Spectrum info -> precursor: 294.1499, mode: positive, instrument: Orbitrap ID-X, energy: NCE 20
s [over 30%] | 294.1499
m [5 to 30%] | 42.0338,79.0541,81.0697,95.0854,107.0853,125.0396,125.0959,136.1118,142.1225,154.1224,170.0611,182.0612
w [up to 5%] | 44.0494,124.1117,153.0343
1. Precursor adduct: [M+H]+
2. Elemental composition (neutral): C16H20FNO3
3. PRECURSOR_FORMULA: C16H21FNO3+
4. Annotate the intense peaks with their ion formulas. 182.0612 C9H9FNO2+; 170.0611 C8H9FNO2+; 125.0959 C8H13O+; 125.0396 C7H6FO+; 107.0853 C8H11+; 95.0854 C7H11+; 81.0697 C6H9+; 42.0338 C2H4N+
5. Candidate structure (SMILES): O=C(COc1cccc(F)c1)N1CC(C2CCOCC2)C1
